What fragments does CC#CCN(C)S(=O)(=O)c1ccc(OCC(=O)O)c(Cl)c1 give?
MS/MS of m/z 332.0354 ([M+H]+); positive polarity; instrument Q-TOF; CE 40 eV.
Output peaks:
77.039 6
82.065 7
94.042 7
107.013 9
111.000 16
114.995 11
126.995 5
128.062 7
138.995 28
142.990 100
154.989 11
166.990 10
185.000 30
200.996 9
213.007 24
248.962 13
Collision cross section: 172.0
